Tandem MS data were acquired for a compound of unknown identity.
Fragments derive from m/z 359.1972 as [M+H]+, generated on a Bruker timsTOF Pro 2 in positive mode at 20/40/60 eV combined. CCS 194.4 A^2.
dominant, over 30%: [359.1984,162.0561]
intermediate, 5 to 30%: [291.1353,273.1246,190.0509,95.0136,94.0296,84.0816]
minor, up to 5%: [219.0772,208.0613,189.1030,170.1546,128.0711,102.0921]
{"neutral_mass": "358.1893", "precursor_ion": "C20H27N2O4+", "fragments": "273.1246 C15H17N2O3+; 190.0509 C10H8NO3+; 162.0561 C9H8NO2+", "diagnostic_ions": "84.0816 = tetrahydropyridinium (piperidine type)", "formula": "C20H26N2O4", "rdbe": "9", "groups": "amide; piperidine; furan", "smiles": "Cc1oc(-c2ccco2)nc1CC(=O)N1CCC(OC2CCCC2)CC1"}
